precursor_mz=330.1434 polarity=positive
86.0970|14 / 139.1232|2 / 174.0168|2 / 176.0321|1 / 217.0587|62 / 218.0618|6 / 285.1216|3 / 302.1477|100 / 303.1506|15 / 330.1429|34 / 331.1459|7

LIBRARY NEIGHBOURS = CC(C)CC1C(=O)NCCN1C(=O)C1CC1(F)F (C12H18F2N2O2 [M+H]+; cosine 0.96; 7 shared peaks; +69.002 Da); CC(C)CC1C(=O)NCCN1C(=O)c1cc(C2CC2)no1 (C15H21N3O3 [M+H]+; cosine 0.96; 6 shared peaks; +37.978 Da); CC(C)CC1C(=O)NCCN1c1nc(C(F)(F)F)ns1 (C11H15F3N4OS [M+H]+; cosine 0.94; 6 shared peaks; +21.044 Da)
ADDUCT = [M+H]+
FORMULA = C15H18F3N3O2
FRAGMENTS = 302.1477 C14H19F3N3O+; 285.1216 C14H16F3N2O+; 217.0587 C9H8F3N2O+; 86.0970 C5H12N+
NEUTRAL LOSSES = CO (carbon monoxide) to 302.1477; CH3NO (formamide (or NH3 + CO)) to 285.1216
DIAGNOSTIC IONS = 86.0970 = leucine/isoleucine immonium
GROUPS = amide; lactam; pyridine; piperazine; trifluoromethyl
SMILES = CC(C)CC1C(=O)NCCN1C(=O)c1cncc(C(F)(F)F)c1
INSTRUMENT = Bruker timsTOF Pro 2
COLLISION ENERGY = 20 eV
CCS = 176.9
